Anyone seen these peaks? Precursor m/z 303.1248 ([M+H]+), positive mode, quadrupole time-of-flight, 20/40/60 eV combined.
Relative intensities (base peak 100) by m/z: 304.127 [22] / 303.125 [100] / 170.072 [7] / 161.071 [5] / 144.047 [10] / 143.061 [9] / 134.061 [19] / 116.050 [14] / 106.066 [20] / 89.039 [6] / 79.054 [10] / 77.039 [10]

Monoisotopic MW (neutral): 302.1168
What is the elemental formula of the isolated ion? C18H15N4O+
m/z 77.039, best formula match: C6H5+
The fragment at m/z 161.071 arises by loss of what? C9H6N2
Assigned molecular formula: C18H14N4O
What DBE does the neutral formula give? 14
Structure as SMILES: Cc1cccc2c(Oc3ccc(-n4cccn4)cc3)ncnc12
